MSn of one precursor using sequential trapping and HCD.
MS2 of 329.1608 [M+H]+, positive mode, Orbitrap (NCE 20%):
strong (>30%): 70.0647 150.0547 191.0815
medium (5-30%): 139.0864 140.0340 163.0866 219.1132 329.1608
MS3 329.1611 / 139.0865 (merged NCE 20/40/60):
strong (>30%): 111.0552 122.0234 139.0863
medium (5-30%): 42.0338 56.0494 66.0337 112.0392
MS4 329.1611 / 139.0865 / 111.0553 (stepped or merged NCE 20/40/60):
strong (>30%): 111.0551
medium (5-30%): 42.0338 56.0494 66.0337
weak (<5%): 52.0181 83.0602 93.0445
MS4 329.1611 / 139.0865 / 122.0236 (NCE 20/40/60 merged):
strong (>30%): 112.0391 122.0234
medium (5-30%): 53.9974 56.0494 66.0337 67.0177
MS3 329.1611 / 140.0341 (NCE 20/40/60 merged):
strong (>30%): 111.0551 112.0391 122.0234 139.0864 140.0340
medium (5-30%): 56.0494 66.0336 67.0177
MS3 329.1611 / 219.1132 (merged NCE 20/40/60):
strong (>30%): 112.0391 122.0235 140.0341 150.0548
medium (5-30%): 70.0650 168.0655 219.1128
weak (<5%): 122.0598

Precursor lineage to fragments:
C17H21N4O3+, minus C10H10N2O2 gives C7H11N2O+, minus C2H4 gives C5H7N2O+
C17H21N4O3+, minus C5H6N2O gives C12H15N2O2+
Based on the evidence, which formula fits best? C17H20N4O3. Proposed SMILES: CCOc1ncccc1C(=O)N1CCC(Oc2ccc(C)nn2)C1.
